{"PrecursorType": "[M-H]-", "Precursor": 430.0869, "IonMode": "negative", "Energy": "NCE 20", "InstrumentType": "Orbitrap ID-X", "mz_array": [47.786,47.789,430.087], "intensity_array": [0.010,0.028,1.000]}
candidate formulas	C23H17N3O4S (+0.5 ppm), C11H20F2N7O5PS (-2.4 ppm), C13H18N7O8P (-2.9 ppm), C20H15F6NO3 (-3.3 ppm), C13H18FN9O3S2 (-3.8 ppm); 129 CHNOPSFCl formulas within 5 ppm
formula	C23H17N3O4S
